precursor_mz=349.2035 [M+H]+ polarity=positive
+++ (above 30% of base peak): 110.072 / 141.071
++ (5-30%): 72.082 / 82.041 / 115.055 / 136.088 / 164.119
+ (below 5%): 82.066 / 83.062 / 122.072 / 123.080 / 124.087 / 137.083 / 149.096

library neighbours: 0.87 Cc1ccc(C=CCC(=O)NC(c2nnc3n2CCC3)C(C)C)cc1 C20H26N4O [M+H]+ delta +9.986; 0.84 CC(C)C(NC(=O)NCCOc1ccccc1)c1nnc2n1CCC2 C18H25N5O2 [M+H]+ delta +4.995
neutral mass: 348.1950
formula: C21H24N4O
groups: amide; benzene ring
smiles: CC(C)C(NC(=O)Cc1cccc2ccccc12)c1nnc2n1CCC2
name: N-(2-methyl-1-{5H,6H,7H-pyrrolo[2,1-c][1,2,4]triazol-3-yl}propyl)-2-(naphthalen-1-yl)acetamide
instrument: Bruker timsTOF Pro 2
collision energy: 60 eV
ccs: 181.2
